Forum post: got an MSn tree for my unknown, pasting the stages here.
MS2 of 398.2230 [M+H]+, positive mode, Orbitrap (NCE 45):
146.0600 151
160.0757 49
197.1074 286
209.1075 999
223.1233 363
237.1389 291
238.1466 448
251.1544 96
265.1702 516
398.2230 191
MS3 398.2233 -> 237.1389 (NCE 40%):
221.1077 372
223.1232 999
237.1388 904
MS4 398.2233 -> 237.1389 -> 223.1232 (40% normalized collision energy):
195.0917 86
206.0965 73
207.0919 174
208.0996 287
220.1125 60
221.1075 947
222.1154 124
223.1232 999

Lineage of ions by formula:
C26H28N3O+ -(C10H11NO)-> C16H17N2+ -(CH2)-> C15H15N2+
Molecular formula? C26H27N3O
Propose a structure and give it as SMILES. CC1(C)CCN(CCOc2ccc3[nH]ccc3c2)c2ccc(-c3cccnc3)cc21
Exam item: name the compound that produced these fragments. STAT5-IN-2
